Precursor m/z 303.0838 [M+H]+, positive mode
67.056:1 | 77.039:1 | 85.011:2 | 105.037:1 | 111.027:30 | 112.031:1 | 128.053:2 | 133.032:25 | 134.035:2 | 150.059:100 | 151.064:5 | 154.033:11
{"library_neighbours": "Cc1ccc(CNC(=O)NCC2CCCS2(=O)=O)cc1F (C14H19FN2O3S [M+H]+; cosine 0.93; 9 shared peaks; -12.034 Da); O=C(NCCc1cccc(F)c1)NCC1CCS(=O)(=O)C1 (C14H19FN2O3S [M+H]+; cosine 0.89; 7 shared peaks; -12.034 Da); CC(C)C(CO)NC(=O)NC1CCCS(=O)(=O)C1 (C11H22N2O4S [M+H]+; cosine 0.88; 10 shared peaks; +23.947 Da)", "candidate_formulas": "C9H19O9P (-0.5 ppm), C12H18N2O3S2 (+2.1 ppm), C12H13ClF2N4O (+6.4 ppm), C14H16F2O3S (-7.6 ppm), C12H15FN2O4S (+9.5 ppm); 57 CHNOPSFCl formulas within 10 ppm", "formula": "C12H18N2O3S2", "fragments": "150.059 C5H12NO2S+; 133.032 C5H9O2S+; 111.027 C6H7S+", "smiles": "O=C(NCCc1cccs1)NC1CCCS(=O)(=O)C1", "instrument": "Bruker timsTOF Pro 2", "collision_energy": "20/40/60 eV combined", "ccs": "167.6"}
